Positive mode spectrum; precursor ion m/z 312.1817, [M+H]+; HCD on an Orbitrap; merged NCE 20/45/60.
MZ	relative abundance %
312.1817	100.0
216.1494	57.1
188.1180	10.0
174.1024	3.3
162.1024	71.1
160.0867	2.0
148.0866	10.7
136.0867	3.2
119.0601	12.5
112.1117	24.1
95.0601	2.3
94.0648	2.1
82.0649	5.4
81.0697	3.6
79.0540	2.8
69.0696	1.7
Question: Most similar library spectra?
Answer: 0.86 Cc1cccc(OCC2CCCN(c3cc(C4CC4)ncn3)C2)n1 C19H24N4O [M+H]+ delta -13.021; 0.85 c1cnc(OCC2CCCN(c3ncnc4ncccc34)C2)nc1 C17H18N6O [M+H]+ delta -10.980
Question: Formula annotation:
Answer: C17H21N5O
Question: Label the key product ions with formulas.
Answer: 216.1494 C13H18N3+; 162.1024 C9H12N3+; 119.0601 C7H7N2+
Question: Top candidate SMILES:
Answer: c1cnc(OCC2CCCN(c3ccnc(C4CC4)n3)C2)nc1
